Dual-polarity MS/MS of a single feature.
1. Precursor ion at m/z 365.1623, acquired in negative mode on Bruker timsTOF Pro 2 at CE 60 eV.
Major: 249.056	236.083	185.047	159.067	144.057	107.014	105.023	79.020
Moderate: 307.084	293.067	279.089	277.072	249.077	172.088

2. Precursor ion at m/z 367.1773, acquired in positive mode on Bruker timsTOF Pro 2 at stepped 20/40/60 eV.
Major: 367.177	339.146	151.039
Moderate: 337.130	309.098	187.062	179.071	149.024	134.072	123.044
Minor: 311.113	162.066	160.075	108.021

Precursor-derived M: 366.1696 from 365.1623 as [M-H]-, 366.1700 from 367.1773 as [M+H]+.
formula	C20H22N4O3
fragments	from the [M-H]- precursor, 293.067 C15H9N4O3-, 185.047 C9H5N4O-, 172.088 C10H10N3-, 159.067 C8H7N4-, 144.057 C8H6N3-
smiles	CCOc1ccc(C(=O)Nc2ccc3nnc(C4CCC4)n3c2)cc1OC
